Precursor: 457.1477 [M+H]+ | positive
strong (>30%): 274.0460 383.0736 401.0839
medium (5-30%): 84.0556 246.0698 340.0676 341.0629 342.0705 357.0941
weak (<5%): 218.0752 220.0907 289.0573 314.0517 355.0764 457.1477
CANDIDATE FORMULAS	C30H26Cl2 (-1.6 ppm), C12H22ClFN10O6 (+1.7 ppm), C23H25ClN4O2S (+3.8 ppm); 160 CHNOPSFCl formulas within 5 ppm
FORMULA	C23H25ClN4O2S
FRAGMENTS	401.0839 C19H18ClN4O2S+; 383.0736 C19H16ClN4OS+; 340.0676 C18H15ClN3S+; 274.0460 C15H13ClNS+; 84.0556 C3H6N3+
SMILES	Clc1ccc(C2=NC(CC(=O)OC(C)(C)C)c3nnc(C)n3-c3sc(C)c(C)c32)cc1
NAME	(-)-JQ1
INSTRUMENT	Orbitrap ID-X
COLLISION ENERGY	30% (normalized)
